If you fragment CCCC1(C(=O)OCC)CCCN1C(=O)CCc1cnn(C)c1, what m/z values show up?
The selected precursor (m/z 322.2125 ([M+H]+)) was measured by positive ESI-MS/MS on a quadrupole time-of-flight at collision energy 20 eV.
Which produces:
ProductMz | relative abundance | assignment
112.113 | 100 | C7H14N+
248.177 | 62 | C14H22N3O+
186.150 | 43 | C10H20NO2+
322.213 | 28 | C17H28N3O3+
276.172 | 5 | C15H22N3O2+
95.061 | 3 | C5H7N2+
CCS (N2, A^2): 258.8
